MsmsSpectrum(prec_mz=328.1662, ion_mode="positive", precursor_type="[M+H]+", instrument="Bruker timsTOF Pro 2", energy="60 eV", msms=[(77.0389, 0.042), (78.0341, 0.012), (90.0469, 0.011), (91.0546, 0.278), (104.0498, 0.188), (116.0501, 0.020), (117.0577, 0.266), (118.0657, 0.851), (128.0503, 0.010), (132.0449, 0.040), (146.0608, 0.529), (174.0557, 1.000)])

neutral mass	327.1583
precursor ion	C18H22N3O3+
fragments	174.0557 C10H8NO2+, 146.0608 C9H8NO+, 118.0657 C8H8N+, 117.0577 C8H7N+, 91.0546 C7H7+
diagnostic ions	91.0546 = benzyl/tropylium, 77.0389 = phenyl
formula	C18H21N3O3
rdbe	10
groups	amide, lactam, benzene ring, pyrrolidine
smiles	NC(=O)C12CCCC1CN(C(=O)c1ccc3c(c1)CCC(=O)N3)C2
